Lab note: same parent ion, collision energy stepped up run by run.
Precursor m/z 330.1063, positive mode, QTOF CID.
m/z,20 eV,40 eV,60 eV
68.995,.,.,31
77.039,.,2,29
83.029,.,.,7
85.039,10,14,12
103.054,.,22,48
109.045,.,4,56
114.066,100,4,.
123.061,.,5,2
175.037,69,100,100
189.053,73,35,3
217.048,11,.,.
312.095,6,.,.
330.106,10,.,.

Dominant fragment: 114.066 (C4H8N3O+) at low energy, 175.037 (C8H6F3O+) at high energy.
adduct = [M+H]+
fragments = 217.048 C10H8F3O2+; 189.053 C9H8F3O+; 175.037 C8H6F3O+; 114.066 C4H8N3O+; 103.054 C8H7+; 85.039 C3H5N2O+; 77.039 C6H5+; 68.995 CF3+
formula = C14H14F3N3O3
smiles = c1(OC(F)(F)F)ccc(CCC(=O)NCc2nc(C)no2)cc1
